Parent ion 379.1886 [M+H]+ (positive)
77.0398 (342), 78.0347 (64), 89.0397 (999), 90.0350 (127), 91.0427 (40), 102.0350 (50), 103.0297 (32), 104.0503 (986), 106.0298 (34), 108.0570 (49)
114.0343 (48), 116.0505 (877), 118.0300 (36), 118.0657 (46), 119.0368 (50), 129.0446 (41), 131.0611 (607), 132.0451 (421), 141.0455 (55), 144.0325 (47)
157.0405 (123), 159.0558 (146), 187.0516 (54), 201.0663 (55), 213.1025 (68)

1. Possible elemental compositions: C15H25F3N6S (-0.1 ppm), C20H22N6O2 (+2.4 ppm), C12H26F4N6OS (-3.1 ppm), C11H28ClFN6O5 (+5.2 ppm), C21H31O2PS (+8.2 ppm); 80 CHNOPSFCl formulas within 10 ppm
2. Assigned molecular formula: C20H22N6O2
3. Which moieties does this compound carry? pyridine, pyrazole
4. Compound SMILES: Cn1cc(-c2noc(-c3cc(C4CC4)nc4onc(CC(C)(C)C)c34)n2)cn1
5. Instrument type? Bruker timsTOF Pro 2
6. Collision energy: 60 eV
7. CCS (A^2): 198.2
